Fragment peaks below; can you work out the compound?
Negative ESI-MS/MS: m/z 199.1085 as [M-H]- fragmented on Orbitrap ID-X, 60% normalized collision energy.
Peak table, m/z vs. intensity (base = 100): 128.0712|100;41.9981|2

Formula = C9H16N2O3
Smiles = CCNC(=O)NC1(C(=O)O)CCCC1
